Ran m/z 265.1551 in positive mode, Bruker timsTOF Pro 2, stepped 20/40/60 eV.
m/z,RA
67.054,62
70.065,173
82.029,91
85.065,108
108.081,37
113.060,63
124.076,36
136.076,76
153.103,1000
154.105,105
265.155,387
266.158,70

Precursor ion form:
[M+H]+
Neutral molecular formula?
C14H20N2O3
Title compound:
3-methyl-5-[1-(oxane-3-carbonyl)pyrrolidin-2-yl]-1,2-oxazole
Top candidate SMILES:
Cc1cc(C2CCCN2C(=O)C2CCCOC2)on1
